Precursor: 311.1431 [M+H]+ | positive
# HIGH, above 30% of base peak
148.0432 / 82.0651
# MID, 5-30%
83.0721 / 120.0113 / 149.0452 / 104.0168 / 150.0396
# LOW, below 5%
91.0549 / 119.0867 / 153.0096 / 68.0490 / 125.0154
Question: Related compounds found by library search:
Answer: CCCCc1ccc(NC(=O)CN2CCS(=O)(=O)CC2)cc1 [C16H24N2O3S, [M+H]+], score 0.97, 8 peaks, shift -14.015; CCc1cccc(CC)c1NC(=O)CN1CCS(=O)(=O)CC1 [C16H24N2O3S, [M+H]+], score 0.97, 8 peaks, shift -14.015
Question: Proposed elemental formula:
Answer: C15H22N2O3S
Question: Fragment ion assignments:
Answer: 148.0432 C5H10NO2S+, 83.0721 C5H9N+, 82.0651 C5H8N+
Question: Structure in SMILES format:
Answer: S1(=O)(=O)CCN(CC(=O)NCCc2cccc(C)c2)CC1
Question: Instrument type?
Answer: Bruker timsTOF Pro 2
Question: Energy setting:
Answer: 60 eV
Question: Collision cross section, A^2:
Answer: 174.1
